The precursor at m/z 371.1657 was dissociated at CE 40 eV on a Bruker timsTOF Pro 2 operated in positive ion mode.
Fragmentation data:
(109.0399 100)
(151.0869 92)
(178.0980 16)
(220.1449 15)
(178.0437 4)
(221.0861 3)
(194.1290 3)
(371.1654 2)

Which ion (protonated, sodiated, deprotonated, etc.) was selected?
[M+H]+
Molecular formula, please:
C18H22N6OS
Which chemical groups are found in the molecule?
amide, aniline nitrogen, piperazine, thiophene, pyrazole, pyrimidine
Structure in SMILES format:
C(C)(C)n1nc(C(=O)N2CCN(c3ncnc4ccsc34)CC2)cc1C
